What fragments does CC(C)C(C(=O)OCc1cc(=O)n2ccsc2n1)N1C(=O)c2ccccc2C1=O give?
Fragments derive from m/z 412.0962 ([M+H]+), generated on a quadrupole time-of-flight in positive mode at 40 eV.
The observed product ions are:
mz,intensity,formula
130.029,21,C8H4NO+
148.040,91,C8H6NO2+
160.040,75,C9H6NO2+
174.055,3,C10H8NO2+
202.087,100,C12H12NO2+
CCS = 191.1
